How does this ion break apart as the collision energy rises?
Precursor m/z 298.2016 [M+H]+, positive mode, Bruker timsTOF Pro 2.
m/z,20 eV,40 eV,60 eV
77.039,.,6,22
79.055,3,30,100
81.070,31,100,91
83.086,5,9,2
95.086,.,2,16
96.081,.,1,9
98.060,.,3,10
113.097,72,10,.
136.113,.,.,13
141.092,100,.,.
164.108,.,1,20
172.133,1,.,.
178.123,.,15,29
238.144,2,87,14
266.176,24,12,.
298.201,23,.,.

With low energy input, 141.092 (C8H13O2+) is the prominent product ion; with high energy input, 79.055 (C6H7+) is.
1. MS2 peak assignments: 266.176 C15H24NO3+, 238.144 C13H20NO3+, 178.123 C11H16NO+, 164.108 C10H14NO+, 141.092 C8H13O2+, 136.113 C9H14N+, 113.097 C7H13O+, 95.086 C7H11+
2. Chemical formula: C16H27NO4
3. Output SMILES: COCCC1(C(=O)N2CCCC(CCC(=O)O)C2)CCC1
